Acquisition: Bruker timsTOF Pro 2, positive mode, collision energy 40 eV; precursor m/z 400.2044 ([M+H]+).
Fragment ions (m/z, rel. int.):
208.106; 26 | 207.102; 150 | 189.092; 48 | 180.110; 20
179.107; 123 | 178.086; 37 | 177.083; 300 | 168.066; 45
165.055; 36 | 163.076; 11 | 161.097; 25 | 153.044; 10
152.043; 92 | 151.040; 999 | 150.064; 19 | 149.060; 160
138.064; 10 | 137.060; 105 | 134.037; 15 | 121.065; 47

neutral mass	399.1958
precursor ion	C22H27FN3O3+
fragments	207.102 C12H15O3+; 179.107 C11H15O2+; 177.083 C10H10FN2+; 151.040 C8H7O3+; 137.060 C8H9O2+
formula	C22H26FN3O3
rdbe	11
groups	amide; methoxy; benzene ring; imidazole; aryl fluoride
smiles	COc1ccc(C(=O)NCCc2nc3cc(F)ccc3n2C)c(OCC(C)C)c1
